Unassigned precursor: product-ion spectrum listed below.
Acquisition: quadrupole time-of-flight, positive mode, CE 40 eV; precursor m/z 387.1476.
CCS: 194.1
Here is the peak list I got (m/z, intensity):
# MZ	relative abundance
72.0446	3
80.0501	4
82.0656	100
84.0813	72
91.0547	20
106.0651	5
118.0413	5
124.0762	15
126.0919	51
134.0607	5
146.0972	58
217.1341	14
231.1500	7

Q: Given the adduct [M+H]+, what is the neutral mass? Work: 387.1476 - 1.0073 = 386.1403 Da.
Taking C21H23ClN2O3 from the 123 candidates at 10 ppm (+1.6 ppm error, RDBE 11).
So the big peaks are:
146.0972 C10H12N+, loss of C11H12ClNO3
126.0919 C7H12NO+, loss of C14H12ClNO2
91.0547 C7H7+, loss of C14H17ClN2O3; benzyl/tropylium
84.0813 C5H10N+, loss of C16H14ClNO3; tetrahydropyridinium (piperidine type)
82.0656 C5H8N+, loss of C16H16ClNO3
Which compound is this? N-(1-acetylpiperidin-4-yl)-2-(4-chlorophenoxy)-2-phenylacetamide, C21H23ClN2O3, SMILES c1(C(Oc2ccc(Cl)cc2)C(=O)NC2CCN(C(C)=O)CC2)ccccc1.
